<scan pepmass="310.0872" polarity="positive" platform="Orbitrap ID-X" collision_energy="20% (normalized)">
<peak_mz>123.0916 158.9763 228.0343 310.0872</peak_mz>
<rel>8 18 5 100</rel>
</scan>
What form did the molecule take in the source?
[M+H]+
Possible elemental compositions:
C15H17Cl2N3 (-0.1 ppm), C8H10F3N7O3 (+0.7 ppm), C11H12FN7OS (-2.9 ppm); 28 CHNOPSFCl formulas within 5 ppm
What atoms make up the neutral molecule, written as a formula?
C15H17Cl2N3
Identify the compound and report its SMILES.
Cc1nccn1CC1CN(Cc2ccc(Cl)cc2Cl)C1
Identify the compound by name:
1-({1-[(2,4-dichlorophenyl)methyl]azetidin-3-yl}methyl)-2-methyl-1H-imidazole
